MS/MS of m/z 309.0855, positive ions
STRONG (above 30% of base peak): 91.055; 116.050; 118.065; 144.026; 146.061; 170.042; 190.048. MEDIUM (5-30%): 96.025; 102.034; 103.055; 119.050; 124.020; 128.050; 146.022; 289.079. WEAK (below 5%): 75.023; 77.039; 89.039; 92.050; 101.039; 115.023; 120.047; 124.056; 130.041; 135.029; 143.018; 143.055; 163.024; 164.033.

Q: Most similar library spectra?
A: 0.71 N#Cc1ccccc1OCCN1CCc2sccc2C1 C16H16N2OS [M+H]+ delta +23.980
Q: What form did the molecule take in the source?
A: [M+H]+
Q: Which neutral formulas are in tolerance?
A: C10H17N2O7P (+2.9 ppm), C15H11F3N2O2 (+3.1 ppm), C17H12N2O4 (-4.8 ppm), C8H8F4N8O (+8.1 ppm), C7H19Cl2FN6S (+9.5 ppm); 65 CHNOPSFCl formulas within 10 ppm
Q: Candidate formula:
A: C15H11F3N2O2
Q: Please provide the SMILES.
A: N#Cc1cccc(OCCn2cccc(C(F)(F)F)c2=O)c1
Q: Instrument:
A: Bruker timsTOF Pro 2
Q: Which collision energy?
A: 40 eV
Q: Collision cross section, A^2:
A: 167.2
